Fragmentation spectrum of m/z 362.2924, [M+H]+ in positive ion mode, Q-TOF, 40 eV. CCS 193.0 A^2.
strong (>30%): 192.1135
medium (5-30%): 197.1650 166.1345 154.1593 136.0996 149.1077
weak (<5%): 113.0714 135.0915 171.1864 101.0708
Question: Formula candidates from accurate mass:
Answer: C19H40ClN3O (-2.4 ppm), C20H35N5O (+2.7 ppm), C17H39N5OS (-6.7 ppm); 7 CHNOPSFCl formulas within 10 ppm
Question: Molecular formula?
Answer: C20H35N5O
Question: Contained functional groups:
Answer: tertiary amine; urea; piperidine; imidazole
Question: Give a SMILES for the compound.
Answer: Cc1cn2c(n1)C(CNC(=O)NC(C)CN1CC(C)CC(C)C1)CCC2
